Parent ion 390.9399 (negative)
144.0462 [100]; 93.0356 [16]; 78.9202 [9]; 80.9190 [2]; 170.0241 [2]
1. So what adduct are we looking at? [M-H]-
2. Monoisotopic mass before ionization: 391.9466
3. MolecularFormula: C15H9BrN2O4S
4. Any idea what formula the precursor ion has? C15H8BrN2O4S-
5. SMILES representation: O=C(O)c1cc(C=Cc2nc3sc(Br)cc3c(=O)[nH]2)ccc1O
6. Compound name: 5-(2-{6-bromo-4-oxo-3H,4H-thieno[2,3-d]pyrimidin-2-yl}ethenyl)-2-hydroxybenzoic acid
7. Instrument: Bruker timsTOF Pro 2
8. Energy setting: 60 eV
9. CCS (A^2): 181.1
